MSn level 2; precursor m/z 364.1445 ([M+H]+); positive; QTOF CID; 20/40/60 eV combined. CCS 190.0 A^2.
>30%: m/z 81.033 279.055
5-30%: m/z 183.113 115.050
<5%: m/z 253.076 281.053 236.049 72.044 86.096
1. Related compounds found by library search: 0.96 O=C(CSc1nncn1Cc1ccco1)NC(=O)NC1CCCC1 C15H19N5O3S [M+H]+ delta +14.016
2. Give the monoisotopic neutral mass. 363.1365
3. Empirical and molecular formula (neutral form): C16H21N5O3S
4. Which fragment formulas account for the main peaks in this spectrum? 279.055 C11H11N4O3S+; 253.076 C10H13N4O2S+; 183.113 C9H15N2O2+; 115.050 C4H7N2O2+; 81.033 C5H5O+
5. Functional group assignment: amide; imide; urea; thioether; furan
6. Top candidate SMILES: CC(Sc1nncn1Cc1ccco1)C(=O)NC(=O)NC1CCCC1
